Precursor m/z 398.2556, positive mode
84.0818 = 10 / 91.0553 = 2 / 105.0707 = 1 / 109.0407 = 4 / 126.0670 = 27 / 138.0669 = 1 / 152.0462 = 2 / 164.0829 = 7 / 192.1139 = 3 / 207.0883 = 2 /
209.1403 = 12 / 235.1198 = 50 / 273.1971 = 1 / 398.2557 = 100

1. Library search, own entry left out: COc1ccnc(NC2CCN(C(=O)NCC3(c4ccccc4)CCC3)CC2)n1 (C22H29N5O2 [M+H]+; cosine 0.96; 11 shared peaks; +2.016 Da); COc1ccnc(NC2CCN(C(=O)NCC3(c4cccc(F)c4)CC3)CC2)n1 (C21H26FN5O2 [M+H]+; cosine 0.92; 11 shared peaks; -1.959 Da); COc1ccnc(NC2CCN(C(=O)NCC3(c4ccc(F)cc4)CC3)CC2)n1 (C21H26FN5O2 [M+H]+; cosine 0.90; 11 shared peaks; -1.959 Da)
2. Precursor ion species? [M+H]+
3. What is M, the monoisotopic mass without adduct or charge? 397.2478
4. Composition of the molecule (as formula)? C22H31N5O2
5. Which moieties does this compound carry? methoxy; urea; benzene ring; piperidine; pyrimidine
6. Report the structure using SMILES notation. COc1ccnc(NC2CCN(C(=O)NCC(C)(C)Cc3ccccc3)CC2)n1
7. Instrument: Bruker timsTOF Pro 2
8. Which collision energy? 20/40/60 eV combined
9. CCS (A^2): 192.6
